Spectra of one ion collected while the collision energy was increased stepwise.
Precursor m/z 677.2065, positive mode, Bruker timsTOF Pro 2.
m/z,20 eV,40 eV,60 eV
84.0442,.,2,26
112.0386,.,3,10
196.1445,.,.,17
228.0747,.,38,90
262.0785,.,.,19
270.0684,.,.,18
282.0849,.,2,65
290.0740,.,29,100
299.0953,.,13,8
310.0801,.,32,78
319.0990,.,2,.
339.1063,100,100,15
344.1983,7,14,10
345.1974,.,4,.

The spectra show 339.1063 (C15H14F3N4O2+) as the strongest signal at low energy, with 290.0740 (C14H10F2N3O2+) taking its place at high energy.
Ion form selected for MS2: [2M+H]+. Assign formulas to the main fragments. 339.1063 C15H14F3N4O2+, 310.0801 C14H11F3N3O2+, 290.0740 C14H10F2N3O2+, 282.0849 C13H11F3N3O+, 262.0785 C13H10F2N3O+, 228.0747 C10H9F3N3+, 112.0386 C5H6NO2+, 84.0442 C4H6NO+. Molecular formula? C15H13F3N4O2. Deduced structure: C1(C(=O)Nc2cnn(-c3ccccc3)c2C(F)(F)F)CNC(=O)C1.
